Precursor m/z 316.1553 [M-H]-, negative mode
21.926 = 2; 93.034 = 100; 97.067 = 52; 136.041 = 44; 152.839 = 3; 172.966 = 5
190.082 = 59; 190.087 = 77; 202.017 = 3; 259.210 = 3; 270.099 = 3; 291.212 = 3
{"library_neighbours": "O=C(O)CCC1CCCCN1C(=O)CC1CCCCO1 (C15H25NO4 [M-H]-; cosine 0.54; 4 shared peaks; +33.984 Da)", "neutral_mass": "317.1627", "candidate_formulas": "C18H23NO4 (-0.4 ppm), C13H24ClN5O2 (+2.3 ppm), C9H22F3N7S (+5.1 ppm), C16H28FNS2 (-6.8 ppm), C8H22ClF2N9 (-9.1 ppm); 27 CHNOPSFCl formulas within 10 ppm", "formula": "C18H23NO4", "precursor_ion": "C18H22NO4-", "smiles": "O=C(O)C1CCN(C(=O)c2ccccc2OC2CCCCC2)C1", "instrument": "Bruker timsTOF Pro 2", "collision_energy": "40 eV", "ccs": "188.0"}
